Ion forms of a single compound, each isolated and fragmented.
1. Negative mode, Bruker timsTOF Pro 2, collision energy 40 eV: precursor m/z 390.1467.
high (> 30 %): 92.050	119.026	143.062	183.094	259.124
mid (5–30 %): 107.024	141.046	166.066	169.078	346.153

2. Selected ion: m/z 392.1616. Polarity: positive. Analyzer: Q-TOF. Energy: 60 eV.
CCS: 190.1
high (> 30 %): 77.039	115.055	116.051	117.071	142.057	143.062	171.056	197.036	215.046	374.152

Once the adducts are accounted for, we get 391.1540 from 390.1467 as [M-H]-, 391.1543 from 392.1616 as [M+H]+.
FORMULA: C22H21N3O4
FRAGMENTS: from the [M+H]+ precursor, 374.152 C22H20N3O3+; 197.036 C11H5N2O2+; 143.062 C9H7N2+; 115.055 C9H7+; 77.039 C6H5+
SMILES: C(=O)(c1cc(C(=O)O)nn1-c1ccccc1)N1CCOC(C)(c2ccccc2)C1
NAME: 5-(2-methyl-2-phenylmorpholine-4-carbonyl)-1-phenyl-1H-pyrazole-3-carboxylic acid
